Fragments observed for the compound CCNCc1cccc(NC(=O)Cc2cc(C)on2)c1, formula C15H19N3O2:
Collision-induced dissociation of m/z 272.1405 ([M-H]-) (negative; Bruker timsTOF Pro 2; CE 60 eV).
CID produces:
idx | m/e | int
--- | --- | ---
1 | 65.999 | 5
2 | 78.037 | 3
3 | 81.024 | 6
4 | 82.030 | 100
5 | 94.030 | 18
6 | 96.046 | 4
7 | 105.059 | 4
